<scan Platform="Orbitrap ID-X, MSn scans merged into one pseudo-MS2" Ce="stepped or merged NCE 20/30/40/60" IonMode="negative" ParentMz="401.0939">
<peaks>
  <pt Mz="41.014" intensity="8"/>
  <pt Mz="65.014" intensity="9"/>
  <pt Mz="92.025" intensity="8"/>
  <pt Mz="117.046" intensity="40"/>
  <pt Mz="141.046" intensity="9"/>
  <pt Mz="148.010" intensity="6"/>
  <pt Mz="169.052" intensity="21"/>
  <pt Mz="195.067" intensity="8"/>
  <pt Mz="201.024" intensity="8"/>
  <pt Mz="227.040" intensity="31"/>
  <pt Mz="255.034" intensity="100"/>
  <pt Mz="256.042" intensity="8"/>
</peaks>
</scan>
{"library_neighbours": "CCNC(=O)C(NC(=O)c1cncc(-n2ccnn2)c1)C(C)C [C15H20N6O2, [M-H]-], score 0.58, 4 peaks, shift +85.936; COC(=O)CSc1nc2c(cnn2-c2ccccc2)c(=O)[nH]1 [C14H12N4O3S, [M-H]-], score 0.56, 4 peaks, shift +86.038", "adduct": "[M-H]-", "formula": "C19H14N8OS", "smiles": "O=c1cc(CSc2nnnn2-c2ccccc2)nc2nc(-c3ccccc3)[nH]n12"}
